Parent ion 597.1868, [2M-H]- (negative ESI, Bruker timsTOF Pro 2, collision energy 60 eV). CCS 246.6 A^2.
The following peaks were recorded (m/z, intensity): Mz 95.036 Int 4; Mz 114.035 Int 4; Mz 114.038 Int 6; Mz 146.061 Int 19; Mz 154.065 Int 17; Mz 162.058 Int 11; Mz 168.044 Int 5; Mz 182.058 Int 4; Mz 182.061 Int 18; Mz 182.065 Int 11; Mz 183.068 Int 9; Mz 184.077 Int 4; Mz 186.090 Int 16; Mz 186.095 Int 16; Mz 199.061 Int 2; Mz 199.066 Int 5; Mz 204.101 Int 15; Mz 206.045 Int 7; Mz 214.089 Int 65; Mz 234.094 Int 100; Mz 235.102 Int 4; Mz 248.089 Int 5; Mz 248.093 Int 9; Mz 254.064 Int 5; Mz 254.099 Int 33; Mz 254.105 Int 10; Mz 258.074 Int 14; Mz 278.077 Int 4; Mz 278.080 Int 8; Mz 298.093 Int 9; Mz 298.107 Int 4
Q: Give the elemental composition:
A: C14H15F2NO4
Q: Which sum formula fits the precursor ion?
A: C28H29F4N2O8-
Q: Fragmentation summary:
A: 234.094 C13H13FNO2-, 206.045 C10H8NO4-, 146.061 C9H8NO-
Q: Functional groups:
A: carboxylic acid, amide, methoxy, benzene ring
Q: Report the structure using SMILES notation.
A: C(=O)(O)c1cc(COC)cc(NC(=O)C2(C)CC2(F)F)c1
